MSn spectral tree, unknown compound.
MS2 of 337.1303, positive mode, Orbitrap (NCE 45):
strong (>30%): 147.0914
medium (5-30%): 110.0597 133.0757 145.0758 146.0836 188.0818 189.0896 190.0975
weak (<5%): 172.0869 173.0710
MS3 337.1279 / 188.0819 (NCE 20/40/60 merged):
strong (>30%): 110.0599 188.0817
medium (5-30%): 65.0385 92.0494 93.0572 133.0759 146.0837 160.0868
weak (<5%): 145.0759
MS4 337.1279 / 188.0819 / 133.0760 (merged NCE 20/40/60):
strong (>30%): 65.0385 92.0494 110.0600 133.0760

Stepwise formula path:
C18H17N4O3+, minus C8H7NO2 gives C10H10N3O+, minus C2HNO gives C8H9N2+
Anyone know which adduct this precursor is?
[M+H]+
Formula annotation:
C18H16N4O3
Elucidated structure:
c1cc(C)cc2nc(C)c(C(=O)NN=Cc3ccc4c(c3)OCO4)n12
